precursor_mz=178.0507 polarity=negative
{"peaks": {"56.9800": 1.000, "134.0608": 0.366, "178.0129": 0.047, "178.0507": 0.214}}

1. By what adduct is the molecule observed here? [M-H]-
2. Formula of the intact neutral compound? C9H9NO3
3. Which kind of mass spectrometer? Orbitrap ID-X
4. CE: NCE 20%
